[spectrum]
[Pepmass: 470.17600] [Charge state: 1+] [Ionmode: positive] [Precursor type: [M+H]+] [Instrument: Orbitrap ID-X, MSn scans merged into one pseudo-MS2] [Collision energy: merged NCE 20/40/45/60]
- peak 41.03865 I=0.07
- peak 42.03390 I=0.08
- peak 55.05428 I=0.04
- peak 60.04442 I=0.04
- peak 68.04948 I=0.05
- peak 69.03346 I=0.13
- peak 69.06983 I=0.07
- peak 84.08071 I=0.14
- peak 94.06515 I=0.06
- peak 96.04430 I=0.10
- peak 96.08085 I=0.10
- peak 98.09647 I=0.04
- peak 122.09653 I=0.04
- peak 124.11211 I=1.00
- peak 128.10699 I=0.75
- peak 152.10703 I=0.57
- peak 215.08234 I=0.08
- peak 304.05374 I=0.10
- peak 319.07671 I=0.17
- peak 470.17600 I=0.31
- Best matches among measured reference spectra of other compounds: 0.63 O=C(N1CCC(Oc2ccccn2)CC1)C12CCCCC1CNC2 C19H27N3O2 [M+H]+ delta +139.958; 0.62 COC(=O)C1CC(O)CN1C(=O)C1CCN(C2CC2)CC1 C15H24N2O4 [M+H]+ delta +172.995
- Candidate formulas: C21H28FN3O6S (+0.9 ppm), C24H25ClFN5O2 (+1.4 ppm), C16H35Cl2F2N5S2 (+1.8 ppm), C19H30F2NO8P (+2.2 ppm), C17H28FN3O11 (-4.4 ppm); 127 CHNOPSFCl formulas within 5 ppm
- Neutral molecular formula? C24H25ClFN5O2
- Is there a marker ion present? 84.08071 = tetrahydropyridinium (piperidine type)
- Contained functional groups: amide, methoxy, tertiary amine, aniline nitrogen, benzene ring, piperidine, pyrimidine
- Inferred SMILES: COc1cc2ncnc(Nc3ccc(F)c(Cl)c3)c2cc1NC(=O)C=CCN1CCCCC1
- Title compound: Dacomitinib
